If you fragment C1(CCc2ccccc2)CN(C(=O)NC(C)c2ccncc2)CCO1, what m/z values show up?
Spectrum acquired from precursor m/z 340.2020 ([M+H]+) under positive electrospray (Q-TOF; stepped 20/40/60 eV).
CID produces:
MZ|rel_int|Ion
79.042|13|C5H5N+
106.053|12|C6H6N2+
107.070|9|
131.086|11|C10H11+
134.048|22|C7H6N2O+
149.072|100|C8H9N2O+
192.139|9|C12H18NO+
340.202|83|C20H26N3O2+
